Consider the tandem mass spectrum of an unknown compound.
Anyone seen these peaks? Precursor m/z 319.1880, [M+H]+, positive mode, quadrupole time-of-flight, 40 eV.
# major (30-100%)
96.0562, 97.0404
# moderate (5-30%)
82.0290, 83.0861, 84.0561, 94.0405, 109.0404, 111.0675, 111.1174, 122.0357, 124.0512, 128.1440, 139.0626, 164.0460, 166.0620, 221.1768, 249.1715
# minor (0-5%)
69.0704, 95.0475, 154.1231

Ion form [M+H]+; neutral M computed as 319.1880 - 1.0073 = 318.1807.
Q: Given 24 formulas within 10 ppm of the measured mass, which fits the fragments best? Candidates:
C15H22N6O2 +0.9 ppm, 100%
C15H30N2OS2 +2.4 ppm, 89%
C10H23ClN10 +3.6 ppm, 94%
C13H21F3N6 +8.6 ppm, 90%
Most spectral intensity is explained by C15H22N6O2; it sits at +0.9 ppm with RDBE 8.
Main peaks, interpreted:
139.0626 C5H7N4O+, loss of C10H16N2O
124.0512 C5H6N3O+, loss of C10H17N3O
122.0357 C5H4N3O+, loss of C10H19N3O
111.0675 C4H7N4+, loss of C11H16N2O2
97.0404 C4H5N2O+, loss of C11H18N4O
84.0561 C3H6N3+, loss of C12H17N3O2
82.0290 C4H4NO+, loss of C11H19N5O
Structural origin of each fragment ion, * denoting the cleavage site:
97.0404 *Cc1noc(C)n1
84.0561 *Cn1cc(*)nn1
Result: N-(2-cyclohexylethyl)-1-[(5-methyl-1,2,4-oxadiazol-3-yl)methyl]-1H-1,2,3-triazole-4-carboxamide | C15H22N6O2 | Cc1nc(Cn2cc(C(=O)NCCC3CCCCC3)nn2)no1
